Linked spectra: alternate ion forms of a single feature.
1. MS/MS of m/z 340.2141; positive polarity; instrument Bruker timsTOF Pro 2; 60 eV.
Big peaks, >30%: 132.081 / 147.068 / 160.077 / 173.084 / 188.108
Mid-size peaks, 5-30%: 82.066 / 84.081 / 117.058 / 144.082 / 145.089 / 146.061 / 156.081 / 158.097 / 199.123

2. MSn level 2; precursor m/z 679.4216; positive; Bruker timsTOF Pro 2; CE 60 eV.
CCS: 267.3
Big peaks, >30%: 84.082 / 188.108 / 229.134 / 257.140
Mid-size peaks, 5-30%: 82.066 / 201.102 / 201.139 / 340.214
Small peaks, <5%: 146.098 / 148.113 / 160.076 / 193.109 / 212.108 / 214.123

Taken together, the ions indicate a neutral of 339.2068 from 340.2141 as [M+H]+, 339.2072 from 679.4216 as [2M+H]+.
{"formula": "C19H25N5O", "fragments": "from the [M+H]+ precursor, 173.084 C9H9N4+, 160.077 C10H10NO+, 147.068 C7H7N4+, 146.061 C9H8NO+, 132.081 C9H10N+", "smiles": "Cc1ccc2c(c1)CCCN2C(=O)c1nnn(C2CCNCC2)c1C"}
